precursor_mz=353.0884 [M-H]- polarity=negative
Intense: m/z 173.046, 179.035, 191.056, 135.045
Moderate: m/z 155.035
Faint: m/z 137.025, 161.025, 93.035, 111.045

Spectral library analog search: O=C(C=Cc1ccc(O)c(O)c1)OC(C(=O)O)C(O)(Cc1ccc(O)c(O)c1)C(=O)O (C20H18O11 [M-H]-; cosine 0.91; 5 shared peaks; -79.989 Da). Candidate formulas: C10H17ClF2N8S (+0.9 ppm), C11H21F3O7S (-0.9 ppm), C16H18O9 (+1.7 ppm); 56 CHNOPSFCl formulas within 5 ppm. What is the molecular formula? C16H18O9. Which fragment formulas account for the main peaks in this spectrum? 191.056 C7H11O6-, 179.035 C9H7O4-, 173.046 C7H9O5-, 161.025 C9H5O3-, 155.035 C7H7O4-, 137.025 C7H5O3-, 135.045 C8H7O2-, 93.035 C6H5O-. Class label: Alcohols and polyols. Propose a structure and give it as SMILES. C1(O)(C(=O)O)CC(O)C(OC(=O)C=Cc2ccc(O)c(O)c2)C(O)C1. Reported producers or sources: Prunus domestica, Morus alba, Cynara cardunculus, among others. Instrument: Orbitrap ID-X. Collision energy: NCE 30.
